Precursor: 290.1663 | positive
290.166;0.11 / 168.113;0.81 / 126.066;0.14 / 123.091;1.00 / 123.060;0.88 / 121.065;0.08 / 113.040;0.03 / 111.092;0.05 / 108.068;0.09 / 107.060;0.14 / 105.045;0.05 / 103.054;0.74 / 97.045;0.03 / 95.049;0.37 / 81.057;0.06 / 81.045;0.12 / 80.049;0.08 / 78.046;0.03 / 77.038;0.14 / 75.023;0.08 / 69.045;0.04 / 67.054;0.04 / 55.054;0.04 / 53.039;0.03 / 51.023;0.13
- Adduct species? [M+H]+
- Mass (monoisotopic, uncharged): 289.1590
- Predicted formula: C16H20FN3O
- What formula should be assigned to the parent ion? C16H21FN3O+
- Formula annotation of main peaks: 168.113 C8H14N3O+, 126.066 C5H8N3O+, 123.091 C7H11N2+, 123.060 C8H8F+, 107.060 C6H7N2+, 103.054 C8H7+, 81.045 C4H5N2+, 77.038 C6H5+
- What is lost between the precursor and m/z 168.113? C8H7F
- Tentative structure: CC(C)c1cnn(CC(=O)NC(C)c2ccc(F)cc2)c1
- Instrument: Orbitrap ID-X, MSn scans merged into one pseudo-MS2
- Collision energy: NCE 15/20/40/60 merged
